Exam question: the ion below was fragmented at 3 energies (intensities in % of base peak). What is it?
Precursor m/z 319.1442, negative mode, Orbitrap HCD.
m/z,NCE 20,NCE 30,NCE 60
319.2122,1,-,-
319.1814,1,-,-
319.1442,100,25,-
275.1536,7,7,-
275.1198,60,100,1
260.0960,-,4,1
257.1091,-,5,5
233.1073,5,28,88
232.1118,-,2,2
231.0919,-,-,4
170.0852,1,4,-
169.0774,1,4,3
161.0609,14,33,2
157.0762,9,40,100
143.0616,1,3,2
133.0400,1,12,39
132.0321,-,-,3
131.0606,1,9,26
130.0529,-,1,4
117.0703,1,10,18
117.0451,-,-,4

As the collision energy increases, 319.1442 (C20H19N2O2-) gives way to 157.0762 (C10H9N2-) as the dominant ion.
- Precursor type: [M-H]-
- Empirical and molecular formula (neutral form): C20H20N2O2
- Suggested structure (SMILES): Cc1ccc(C2Nc3ccccc3NC3=C2C(=O)OC(C)C3)cc1
- Name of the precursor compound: 3-methyl-11-(4-methylphenyl)-4,5,10,11-tetrahydropyrano[4,3-b][1,5]benzodiazepin-1(3H)-one
